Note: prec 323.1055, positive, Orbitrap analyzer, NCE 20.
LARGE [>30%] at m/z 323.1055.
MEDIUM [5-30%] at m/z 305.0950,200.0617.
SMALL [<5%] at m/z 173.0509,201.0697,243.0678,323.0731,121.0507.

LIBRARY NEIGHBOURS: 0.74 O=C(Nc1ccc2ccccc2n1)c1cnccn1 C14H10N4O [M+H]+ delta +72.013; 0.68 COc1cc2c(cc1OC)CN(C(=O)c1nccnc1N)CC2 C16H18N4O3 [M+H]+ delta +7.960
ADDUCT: [M+H]+
CANDIDATE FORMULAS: C16H11FN6O (+1.2 ppm), C10H18F4N2O3S (+2.5 ppm), C15H24ClFS2 (-3.0 ppm); 36 CHNOPSFCl formulas within 5 ppm
FORMULA: C16H11FN6O
PRECURSOR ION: C16H12FN6O+
GROUPS: amide, benzene ring, aryl fluoride
SMILES: O=C(NNc1nc2cc(F)ccc2n2cccc12)c1cnccn1
